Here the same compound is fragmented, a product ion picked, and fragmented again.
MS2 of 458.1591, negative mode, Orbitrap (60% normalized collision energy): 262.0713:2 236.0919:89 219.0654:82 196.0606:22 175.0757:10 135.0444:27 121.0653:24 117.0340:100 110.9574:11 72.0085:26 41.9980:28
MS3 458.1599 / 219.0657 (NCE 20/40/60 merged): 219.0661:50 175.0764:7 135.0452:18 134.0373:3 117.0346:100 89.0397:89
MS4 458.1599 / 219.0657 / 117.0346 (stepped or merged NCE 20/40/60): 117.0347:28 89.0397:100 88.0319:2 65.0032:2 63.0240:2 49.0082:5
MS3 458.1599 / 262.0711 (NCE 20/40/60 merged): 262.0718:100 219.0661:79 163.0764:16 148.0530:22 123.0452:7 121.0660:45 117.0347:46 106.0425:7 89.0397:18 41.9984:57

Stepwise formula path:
C27H24NO6-, minus C15H13NO2 gives C12H11O4-, minus C4H6O3 gives C8H5O-
C27H24NO6-, minus C14H12O gives C13H12NO5-
Precursor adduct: [M-H]-. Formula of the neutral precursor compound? C27H25NO6. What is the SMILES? CC1(C)Oc2ccc(CC(NC(=O)OCC3c4ccccc4-c4ccccc43)C(=O)O)cc2O1. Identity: Fmoc-DOPA(acetonide)-OH.
